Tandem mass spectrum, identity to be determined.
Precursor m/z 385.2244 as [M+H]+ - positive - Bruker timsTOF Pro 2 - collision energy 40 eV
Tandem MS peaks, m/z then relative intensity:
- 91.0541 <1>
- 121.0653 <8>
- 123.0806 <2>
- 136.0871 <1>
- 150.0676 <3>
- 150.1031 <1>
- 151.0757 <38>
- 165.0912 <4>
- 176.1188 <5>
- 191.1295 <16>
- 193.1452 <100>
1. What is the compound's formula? C21H28N4O3
2. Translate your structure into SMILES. COc1ccc(OC)c(CCC(=O)N2CCC(c3n[nH]c(C4CC4)n3)CC2)c1
